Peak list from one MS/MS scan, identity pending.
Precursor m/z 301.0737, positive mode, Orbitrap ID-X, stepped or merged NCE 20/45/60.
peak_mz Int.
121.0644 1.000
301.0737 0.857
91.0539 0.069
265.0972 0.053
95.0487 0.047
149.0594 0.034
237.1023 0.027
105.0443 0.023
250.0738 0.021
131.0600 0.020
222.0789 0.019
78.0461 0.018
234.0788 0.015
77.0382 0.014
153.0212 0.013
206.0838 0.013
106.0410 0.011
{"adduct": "[M+H]+", "formula": "C16H13ClN2O2", "groups": "ketone, methoxy, benzene ring, imidazole, aryl chloride", "smiles": "c1(OC)ccc(C(=O)Cn2c(Cl)nc3ccccc32)cc1"}
